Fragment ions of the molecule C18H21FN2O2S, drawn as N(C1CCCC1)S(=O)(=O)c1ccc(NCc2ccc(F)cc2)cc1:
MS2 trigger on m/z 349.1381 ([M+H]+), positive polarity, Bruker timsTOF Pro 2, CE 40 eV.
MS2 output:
strong (>30%): 109.045 [C7H6F+]
medium (5-30%): 156.012 [C6H6NO2S+] 200.088 [C13H11FN+] 201.096
weak (<5%): 83.029 92.050 [C6H6N+] 108.045
Collision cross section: 175.7
